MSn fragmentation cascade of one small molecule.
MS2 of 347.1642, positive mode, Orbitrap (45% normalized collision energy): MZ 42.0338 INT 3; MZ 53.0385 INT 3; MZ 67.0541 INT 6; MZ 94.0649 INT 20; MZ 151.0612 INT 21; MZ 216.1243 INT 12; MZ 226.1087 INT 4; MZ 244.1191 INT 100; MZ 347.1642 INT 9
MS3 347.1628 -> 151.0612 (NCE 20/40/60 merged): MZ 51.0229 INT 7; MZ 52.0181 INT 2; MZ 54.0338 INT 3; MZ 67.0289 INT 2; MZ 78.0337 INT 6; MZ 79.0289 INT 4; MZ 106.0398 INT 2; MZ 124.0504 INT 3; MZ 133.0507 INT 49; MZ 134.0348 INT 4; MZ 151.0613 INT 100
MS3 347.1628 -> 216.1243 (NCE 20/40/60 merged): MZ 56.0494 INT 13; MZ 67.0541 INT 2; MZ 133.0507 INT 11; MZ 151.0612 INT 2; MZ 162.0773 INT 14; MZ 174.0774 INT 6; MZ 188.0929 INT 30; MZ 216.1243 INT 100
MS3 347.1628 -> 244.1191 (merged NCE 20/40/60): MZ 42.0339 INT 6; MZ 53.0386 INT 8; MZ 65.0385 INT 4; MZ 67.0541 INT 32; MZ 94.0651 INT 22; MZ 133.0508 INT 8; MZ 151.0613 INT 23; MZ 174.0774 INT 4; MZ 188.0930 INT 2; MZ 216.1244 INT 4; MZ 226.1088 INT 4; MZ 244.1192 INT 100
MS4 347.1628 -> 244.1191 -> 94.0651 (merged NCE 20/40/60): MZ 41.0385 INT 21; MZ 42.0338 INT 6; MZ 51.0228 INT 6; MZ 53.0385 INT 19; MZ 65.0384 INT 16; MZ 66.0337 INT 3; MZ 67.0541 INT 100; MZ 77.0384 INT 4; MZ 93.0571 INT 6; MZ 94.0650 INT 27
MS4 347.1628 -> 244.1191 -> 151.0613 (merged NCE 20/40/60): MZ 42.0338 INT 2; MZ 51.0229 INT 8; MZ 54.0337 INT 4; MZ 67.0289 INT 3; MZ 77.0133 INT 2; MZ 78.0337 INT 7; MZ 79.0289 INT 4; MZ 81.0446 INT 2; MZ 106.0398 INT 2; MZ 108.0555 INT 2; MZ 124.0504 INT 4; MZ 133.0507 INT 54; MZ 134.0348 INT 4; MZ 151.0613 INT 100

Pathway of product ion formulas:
C16H23N6OS+ -(C5H9NOS)-> C11H14N5+
C16H23N6OS+ -(C4H9NS)-> C12H14N5O+ -(C6H6N4O)-> C6H8N+
- Precursor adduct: [M+H]+
- Molecular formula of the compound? C16H22N6OS
- Deduced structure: Cn1ncc2c(N3CCCC(C(=O)N4CCSCC4)C3)ncnc21
- Name: 4-(1-{1-methyl-1H-pyrazolo[3,4-d]pyrimidin-4-yl}piperidine-3-carbonyl)thiomorpholine
